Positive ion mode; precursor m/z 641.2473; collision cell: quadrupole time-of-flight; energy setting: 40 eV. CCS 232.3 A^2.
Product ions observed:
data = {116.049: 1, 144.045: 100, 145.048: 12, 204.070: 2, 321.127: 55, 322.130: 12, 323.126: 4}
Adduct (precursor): [2M+H]+. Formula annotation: C16H20N2O3S. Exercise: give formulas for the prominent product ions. 321.127 C16H21N2O3S+; 144.045 C9H6NO+. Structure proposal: CN(C(=O)c1cccc2cc[nH]c12)C1CCCC1S(C)(=O)=O.
